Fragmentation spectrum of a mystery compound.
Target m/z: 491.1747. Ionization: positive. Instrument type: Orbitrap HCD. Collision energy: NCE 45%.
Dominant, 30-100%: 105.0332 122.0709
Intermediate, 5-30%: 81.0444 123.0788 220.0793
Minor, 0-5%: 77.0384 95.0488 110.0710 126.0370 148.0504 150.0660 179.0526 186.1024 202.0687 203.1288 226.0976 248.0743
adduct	[M+H]+
formula	C26H26N4O4S
name	Bentiamine
smiles	CC(=C(CCOC(=O)c1ccccc1)SC(=O)c1ccccc1)N(C=O)Cc1cnc(C)nc1N
